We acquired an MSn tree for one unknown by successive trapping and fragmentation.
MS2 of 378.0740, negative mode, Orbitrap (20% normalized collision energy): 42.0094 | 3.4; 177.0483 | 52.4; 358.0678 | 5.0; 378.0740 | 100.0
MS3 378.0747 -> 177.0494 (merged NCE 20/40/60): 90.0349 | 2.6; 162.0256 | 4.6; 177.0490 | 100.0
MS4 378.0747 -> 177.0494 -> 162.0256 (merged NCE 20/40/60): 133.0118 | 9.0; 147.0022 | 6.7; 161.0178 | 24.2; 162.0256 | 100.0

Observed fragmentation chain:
C17H17FN3O2S2- -(C8H8FNO2S)-> C9H9N2S- -(CH3)-> C8H6N2S-
{"adduct": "[M-H]-", "formula": "C17H18FN3O2S2", "smiles": "N(CCn1nc(C)c(-c2cccs2)c1C)S(=O)(=O)c1ccccc1F"}
